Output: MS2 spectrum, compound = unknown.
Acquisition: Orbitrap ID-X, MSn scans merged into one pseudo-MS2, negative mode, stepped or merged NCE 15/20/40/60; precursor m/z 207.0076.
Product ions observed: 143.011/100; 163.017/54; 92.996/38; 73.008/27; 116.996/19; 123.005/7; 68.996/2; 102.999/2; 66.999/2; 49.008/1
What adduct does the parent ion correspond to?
[M-H]-
Neutral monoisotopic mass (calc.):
208.0147
Determine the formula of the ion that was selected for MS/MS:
C8H3F4O2-
Which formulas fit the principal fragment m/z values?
163.017 C7H3F4-, 143.011 C7H2F3-, 73.008 C6H-
Can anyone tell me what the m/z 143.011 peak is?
C7H2F3-
From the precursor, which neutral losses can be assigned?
CO2 (carbon dioxide) to 163.017
What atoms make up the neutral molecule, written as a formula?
C8H4F4O2
DBE:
5
Which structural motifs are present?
carboxylic acid; benzene ring; trifluoromethyl; aryl fluoride
Q: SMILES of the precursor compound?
O=C(O)c1c(F)cccc1C(F)(F)F
